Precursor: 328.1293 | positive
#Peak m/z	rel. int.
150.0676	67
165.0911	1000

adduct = [M+H]+
formula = C17H17N3O4
smiles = COc1ccc(CCn2c(=O)[nH]c3cccnc3c2=O)cc1OC
instrument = Orbitrap ID-X
collision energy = 30% (normalized)
